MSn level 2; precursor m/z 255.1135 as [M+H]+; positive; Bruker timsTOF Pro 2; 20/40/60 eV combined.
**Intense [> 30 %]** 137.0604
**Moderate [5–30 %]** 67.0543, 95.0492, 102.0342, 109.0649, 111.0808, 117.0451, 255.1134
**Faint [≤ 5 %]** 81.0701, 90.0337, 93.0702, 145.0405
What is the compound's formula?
C15H14N2O2
Name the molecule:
N-(3-cyanophenyl)-2,4,5-trimethylfuran-3-carboxamide
Tentative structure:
Cc1oc(C)c(C(=O)Nc2cccc(C#N)c2)c1C
